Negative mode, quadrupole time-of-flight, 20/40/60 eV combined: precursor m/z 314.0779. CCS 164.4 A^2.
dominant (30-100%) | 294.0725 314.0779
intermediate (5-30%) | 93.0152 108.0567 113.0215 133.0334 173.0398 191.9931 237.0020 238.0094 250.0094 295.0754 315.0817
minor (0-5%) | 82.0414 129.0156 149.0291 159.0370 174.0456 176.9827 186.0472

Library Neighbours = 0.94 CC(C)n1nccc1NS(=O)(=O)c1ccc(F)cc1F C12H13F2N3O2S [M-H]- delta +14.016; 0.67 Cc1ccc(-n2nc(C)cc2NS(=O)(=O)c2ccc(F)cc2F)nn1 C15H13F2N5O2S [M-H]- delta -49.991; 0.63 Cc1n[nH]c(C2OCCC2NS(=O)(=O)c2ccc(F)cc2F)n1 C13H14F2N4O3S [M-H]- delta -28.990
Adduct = [M-H]-
Candidate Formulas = C13H15F2N3O2S (-0.4 ppm), C12H14FN3O6 (-4.7 ppm), C8H18FN5O3S2 (+5.3 ppm), C11H20F2NO3PS (-5.7 ppm), C7H13F3N7O2P (+9.9 ppm); 55 CHNOPSFCl formulas within 10 ppm
Formula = C13H15F2N3O2S
Smiles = CCC(C)n1nccc1NS(=O)(=O)c1cccc(F)c1F
